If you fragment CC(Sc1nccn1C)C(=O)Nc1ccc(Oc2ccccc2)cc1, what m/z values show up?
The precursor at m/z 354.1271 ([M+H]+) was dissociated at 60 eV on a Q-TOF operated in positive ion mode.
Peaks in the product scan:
major (30-100%) at m/z 83.060 115.033 118.066 119.073 141.049.
moderate (5-30%) at m/z 88.022 91.054 92.062 104.050 107.061 113.017 114.025 128.050 132.045 146.061 147.068 196.075.
minor (0-5%) at m/z 71.990 77.038.
Collision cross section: 194.0
